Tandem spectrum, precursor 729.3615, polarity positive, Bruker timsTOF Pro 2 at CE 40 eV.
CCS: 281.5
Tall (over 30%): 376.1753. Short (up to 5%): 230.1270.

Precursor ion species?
[2M+Na]+
What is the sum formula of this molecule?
C19H23N5O2
Unsaturation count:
11
Substructures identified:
amide, benzene ring, pyrazole
Structure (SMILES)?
CC(C)c1cc(-c2nc(C(C)(CC)NC(=O)c3ccccc3)no2)n[nH]1
